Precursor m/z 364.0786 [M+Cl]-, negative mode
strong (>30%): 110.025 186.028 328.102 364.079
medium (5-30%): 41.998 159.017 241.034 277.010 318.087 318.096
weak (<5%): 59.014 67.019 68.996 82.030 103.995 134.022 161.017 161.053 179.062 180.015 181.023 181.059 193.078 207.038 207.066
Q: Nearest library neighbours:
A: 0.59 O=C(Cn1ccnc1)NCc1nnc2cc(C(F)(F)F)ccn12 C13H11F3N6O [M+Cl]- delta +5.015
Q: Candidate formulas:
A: C8H15ClF3N9 (+0.3 ppm), C12H18F3NO6 (+1.8 ppm), C13H14F3N5O2 (-2.3 ppm); 25 CHNOPSFCl formulas within 5 ppm
Q: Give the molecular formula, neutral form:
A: C13H14F3N5O2
Q: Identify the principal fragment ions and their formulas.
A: 328.102 C13H13F3N5O2-; 241.034 C9H4F3N4O-; 186.028 C7H3F3N3-; 110.025 C5H4NO2-; 41.998 CNO-
Q: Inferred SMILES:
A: O=C(NCc1nnc2cc(C(F)(F)F)ccn12)N1CCOCC1
Q: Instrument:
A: Orbitrap ID-X, MSn scans merged into one pseudo-MS2
Q: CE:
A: stepped or merged NCE 15/20/40/60
